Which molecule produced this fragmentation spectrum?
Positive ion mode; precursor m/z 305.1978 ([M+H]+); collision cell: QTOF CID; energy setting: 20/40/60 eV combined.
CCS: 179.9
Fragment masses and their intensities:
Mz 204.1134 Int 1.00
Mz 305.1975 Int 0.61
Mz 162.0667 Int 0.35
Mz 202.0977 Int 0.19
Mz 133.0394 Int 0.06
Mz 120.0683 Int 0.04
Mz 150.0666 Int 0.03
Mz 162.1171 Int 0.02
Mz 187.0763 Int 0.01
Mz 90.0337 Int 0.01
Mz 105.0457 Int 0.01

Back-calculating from [M+H]+, 305.1978 - 1.0073 yields a neutral mass of 304.1905 Da.
12 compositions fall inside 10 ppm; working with C16H24N4O2 (+2.0 ppm; RDBE 7).
Diagnostic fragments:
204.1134 C11H14N3O+, loss of C5H11NO
202.0977 C11H12N3O+, loss of C5H13NO
162.0667 C8H8N3O+, loss of C8H17NO
133.0394 C7H5N2O+, loss of C9H20N2O
120.0683 C7H8N2+, loss of C9H17N2O2
Proposed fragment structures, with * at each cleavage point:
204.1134 *C(=O)NCc1ccnc(N2CCCC2)c1
202.0977 *C(=O)NCc1ccnc(N2CCCC2)c1
133.0394 *C(=O)NCc1ccnc(*)c1
Candidate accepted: O=C(NCc1ccnc(N2CCCC2)c1)N1CCC(O)CC1, C16H24N4O2.
